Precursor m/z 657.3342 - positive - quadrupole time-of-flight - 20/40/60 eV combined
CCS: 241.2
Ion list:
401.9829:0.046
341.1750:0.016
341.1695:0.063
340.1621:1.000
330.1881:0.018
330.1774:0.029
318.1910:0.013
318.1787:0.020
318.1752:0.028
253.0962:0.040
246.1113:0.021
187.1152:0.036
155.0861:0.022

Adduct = [2M+Na]+
Formula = C17H23N3O3
Precursor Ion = C34H46N6NaO6+
Smiles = Cc1c(C(NC(=O)C(C)NC(N)=O)C(C)C)oc2ccccc12
Name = 2-(carbamoylamino)-N-[2-methyl-1-(3-methyl-1-benzofuran-2-yl)propyl]propanamide
